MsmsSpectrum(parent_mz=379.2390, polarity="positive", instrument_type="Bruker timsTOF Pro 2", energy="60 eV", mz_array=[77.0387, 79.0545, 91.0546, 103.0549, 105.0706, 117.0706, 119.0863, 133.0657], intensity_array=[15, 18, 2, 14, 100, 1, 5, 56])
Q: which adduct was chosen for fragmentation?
[M+H]+
Give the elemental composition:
C24H30N2O2
Substructures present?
amide; benzene ring; piperidine
Putative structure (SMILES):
Cc1cc(C)cc(C(=O)N2CCCC(C(=O)NCCc3ccccc3C)C2)c1
What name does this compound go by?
1-(3,5-dimethylbenzoyl)-N-[2-(2-methylphenyl)ethyl]piperidine-3-carboxamide
